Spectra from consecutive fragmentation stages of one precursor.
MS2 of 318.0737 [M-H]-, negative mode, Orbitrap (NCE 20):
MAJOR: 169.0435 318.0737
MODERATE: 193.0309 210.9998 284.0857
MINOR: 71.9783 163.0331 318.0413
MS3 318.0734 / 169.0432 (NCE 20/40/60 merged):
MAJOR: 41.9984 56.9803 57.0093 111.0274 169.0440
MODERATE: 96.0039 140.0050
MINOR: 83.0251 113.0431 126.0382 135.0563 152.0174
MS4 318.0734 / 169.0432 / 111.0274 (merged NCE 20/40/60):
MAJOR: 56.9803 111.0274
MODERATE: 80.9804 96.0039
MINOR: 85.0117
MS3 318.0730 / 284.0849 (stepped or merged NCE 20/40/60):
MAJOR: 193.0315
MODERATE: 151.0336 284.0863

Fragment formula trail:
C15H16N3OS2-, minus C8H7NS gives C7H9N2OS-, minus CH2N2O gives C6H7S-
C15H16N3OS2-, minus H2S gives C15H14N3OS-
formula: C15H17N3OS2
smiles: c1(C(=O)NNC(=S)NCc2ccccc2)csc(CC)c1
